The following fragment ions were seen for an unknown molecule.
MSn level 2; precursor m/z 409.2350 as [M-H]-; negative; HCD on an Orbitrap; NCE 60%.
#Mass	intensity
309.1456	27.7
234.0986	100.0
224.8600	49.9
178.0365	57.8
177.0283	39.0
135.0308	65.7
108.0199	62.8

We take [M-H]-, so the intact neutral weighs 409.2350 + 1.0073 = 410.2423 Da.
How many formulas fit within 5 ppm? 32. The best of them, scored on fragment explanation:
C17H31ClN10 +0.3 ppm, 73%
C22H38N2OS2 -0.7 ppm, 72%
C22H30N6O2 -1.8 ppm, 88%
C19H31FN6O3 -4.6 ppm, 81%
C22H30N6O2 accounts for the largest share of fragment intensity and is selected (-1.8 ppm, RDBE 11).
Product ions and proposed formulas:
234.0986 C10H12N5O2-, loss of C12H17N
178.0365 C6H4N5O2-, loss of C16H25N
177.0283 C6H3N5O2-, loss of C16H26N
135.0308 C5H3N4O-, loss of C17H26N2O
108.0199 C4H2N3O-, loss of C18H27N3O
Substructures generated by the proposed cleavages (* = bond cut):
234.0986 *N1CC(=O)Nc2c(N)nc(OCCCC)nc21
178.0365 *Oc1nc(N)c2c(n1)N(*)CC(=O)N2
177.0283 *Oc1nc(N)c2c(n1)N(*)CC(=O)N2
Solution: Vesatolimod (C22H30N6O2), SMILES CCCCOc1nc(N)c2c(n1)N(Cc1cccc(CN3CCCC3)c1)CC(=O)N2.
